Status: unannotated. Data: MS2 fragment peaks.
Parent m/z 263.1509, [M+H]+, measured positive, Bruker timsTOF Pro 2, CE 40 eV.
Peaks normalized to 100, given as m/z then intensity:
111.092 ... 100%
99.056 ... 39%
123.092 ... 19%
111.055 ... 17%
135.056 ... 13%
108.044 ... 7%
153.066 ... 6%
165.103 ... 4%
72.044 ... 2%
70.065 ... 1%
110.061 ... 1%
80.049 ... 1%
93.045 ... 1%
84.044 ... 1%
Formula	C13H18N4O2
Groups	amide, pyrazole
Smiles	Cc1cc(NC(=O)CCn2nc(C)c(C)c2C)no1
